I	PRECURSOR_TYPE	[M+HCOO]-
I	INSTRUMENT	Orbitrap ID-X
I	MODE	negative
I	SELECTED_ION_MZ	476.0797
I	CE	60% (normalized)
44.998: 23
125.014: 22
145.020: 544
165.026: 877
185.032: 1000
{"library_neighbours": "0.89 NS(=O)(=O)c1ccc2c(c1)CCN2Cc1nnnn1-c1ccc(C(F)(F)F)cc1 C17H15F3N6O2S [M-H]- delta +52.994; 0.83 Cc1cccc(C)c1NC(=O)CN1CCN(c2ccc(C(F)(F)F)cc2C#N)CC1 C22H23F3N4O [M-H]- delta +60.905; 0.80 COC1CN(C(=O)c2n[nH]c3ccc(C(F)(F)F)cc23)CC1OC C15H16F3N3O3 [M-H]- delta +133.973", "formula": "C17H11F6N5O2", "rdbe": "12", "smiles": "O=C(NCc1ccc(OC(F)(F)F)cc1)c1nnn(-c2ccc(C(F)(F)F)cc2)n1"}
